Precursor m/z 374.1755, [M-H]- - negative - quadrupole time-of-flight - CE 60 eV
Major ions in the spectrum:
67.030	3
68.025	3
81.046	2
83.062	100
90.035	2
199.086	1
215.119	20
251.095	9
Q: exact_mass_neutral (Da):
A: 375.1826
Q: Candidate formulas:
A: C19H26ClN5O (+0.5 ppm), C15H31ClFNO6 (+1.0 ppm), C13H31Cl2N5O3 (+6.3 ppm); 64 CHNOPSFCl formulas within 10 ppm
Q: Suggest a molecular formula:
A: C19H26ClN5O
Q: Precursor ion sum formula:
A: C19H25ClN5O-
Q: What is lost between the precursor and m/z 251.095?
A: C6H9N3
Q: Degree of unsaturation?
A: 9
Q: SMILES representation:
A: c1nc(CNc2ccc(C(=O)N3CCCCC3C)c(Cl)c2)n(C(C)C)n1
